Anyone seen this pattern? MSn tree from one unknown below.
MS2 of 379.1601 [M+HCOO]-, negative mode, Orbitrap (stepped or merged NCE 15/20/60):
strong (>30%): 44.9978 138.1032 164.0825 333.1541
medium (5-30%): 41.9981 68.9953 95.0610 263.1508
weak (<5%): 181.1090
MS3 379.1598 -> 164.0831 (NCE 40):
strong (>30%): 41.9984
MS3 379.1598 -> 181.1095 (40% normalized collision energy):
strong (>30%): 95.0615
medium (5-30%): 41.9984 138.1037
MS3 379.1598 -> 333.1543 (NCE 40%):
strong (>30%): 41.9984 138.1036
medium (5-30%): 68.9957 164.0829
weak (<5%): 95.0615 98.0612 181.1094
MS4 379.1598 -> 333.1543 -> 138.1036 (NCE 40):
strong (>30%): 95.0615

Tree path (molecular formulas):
C15H22F3N4O4- -(C7H12F3NO3)-> C8H10N3O-
C15H22F3N4O4- -(C7H9F3O3)-> C8H13N4O-
C15H22F3N4O4- -(CH2O2)-> C14H20F3N4O2- -(C7H8F3NO2)-> C7H12N3-
1. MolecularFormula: C14H21F3N4O2
2. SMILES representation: Cc1cc(CC(C)NC(=O)N2CCC(O)(C(F)(F)F)CC2)n[nH]1
